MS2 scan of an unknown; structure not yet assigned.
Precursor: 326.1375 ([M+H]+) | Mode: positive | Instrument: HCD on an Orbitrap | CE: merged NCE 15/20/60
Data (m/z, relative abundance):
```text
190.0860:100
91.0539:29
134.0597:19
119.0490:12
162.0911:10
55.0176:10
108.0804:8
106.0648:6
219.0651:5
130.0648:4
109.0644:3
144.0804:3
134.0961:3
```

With [M+H]+ as the ion type, we get M = 326.1375 - 1.0073 = 325.1302.
Of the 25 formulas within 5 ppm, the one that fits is C19H19NO4 (-3.6 ppm, RDBE 11).
Key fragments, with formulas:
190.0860 C11H12NO2+, loss of C8H8O2
162.0911 C10H12NO+, loss of C9H8O3
134.0597 C8H8NO+, loss of C11H12O3
119.0490 C8H7O+, loss of C11H13NO3
108.0804 C7H10N+, loss of C12H10O4
91.0539 C7H7+, loss of C12H13NO4
55.0176 C3H3O+, loss of C16H17NO3
With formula C19H19NO4, the structure that explains the spectrum is Cc1ccccc1NC(=O)CCC(=O)OCC(=O)c1ccccc1.
